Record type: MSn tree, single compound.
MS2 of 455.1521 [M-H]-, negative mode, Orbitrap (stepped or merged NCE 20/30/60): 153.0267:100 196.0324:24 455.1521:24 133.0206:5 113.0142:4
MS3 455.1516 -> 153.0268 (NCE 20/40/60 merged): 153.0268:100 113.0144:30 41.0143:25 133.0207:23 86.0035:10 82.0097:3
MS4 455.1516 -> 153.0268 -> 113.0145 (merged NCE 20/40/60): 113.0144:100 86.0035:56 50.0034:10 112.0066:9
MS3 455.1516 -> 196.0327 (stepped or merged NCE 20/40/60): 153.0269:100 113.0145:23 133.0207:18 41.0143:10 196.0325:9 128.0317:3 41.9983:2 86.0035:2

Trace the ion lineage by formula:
C23H21F2N4O4- -(C15H17NO3)-> C8H4F2N3O-
- What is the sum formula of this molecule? C23H22F2N4O4
- What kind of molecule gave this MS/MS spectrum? Benzenoids > Benzene and substituted derivatives > Anilides
- Candidate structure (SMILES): N(C(=O)c1nnc(Nc2ccc(F)c(F)c2)o1)c1ccc(C2CCC(CC(=O)O)CC2)cc1
